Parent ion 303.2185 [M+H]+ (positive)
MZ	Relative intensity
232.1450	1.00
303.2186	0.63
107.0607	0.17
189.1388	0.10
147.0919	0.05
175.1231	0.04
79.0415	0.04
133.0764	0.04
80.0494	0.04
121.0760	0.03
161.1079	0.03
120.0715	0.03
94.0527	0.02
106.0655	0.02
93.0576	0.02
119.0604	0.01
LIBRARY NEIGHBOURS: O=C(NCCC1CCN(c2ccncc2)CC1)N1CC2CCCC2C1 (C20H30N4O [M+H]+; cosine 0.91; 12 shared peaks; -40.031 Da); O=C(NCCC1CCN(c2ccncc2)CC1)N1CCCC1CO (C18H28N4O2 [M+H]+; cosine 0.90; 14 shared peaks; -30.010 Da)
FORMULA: C17H26N4O
FRAGMENTS: 232.1450 C13H18N3O+; 189.1388 C12H17N2+; 175.1231 C11H15N2+; 147.0919 C9H11N2+; 107.0607 C6H7N2+
NAME: 3-methyl-3-(prop-2-en-1-yl)-1-{2-[1-(pyridin-4-yl)piperidin-4-yl]ethyl}urea
SMILES: C=CCN(C)C(=O)NCCC1CCN(c2ccncc2)CC1
INSTRUMENT: Bruker timsTOF Pro 2
COLLISION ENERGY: 20/40/60 eV combined
CCS: 177.1
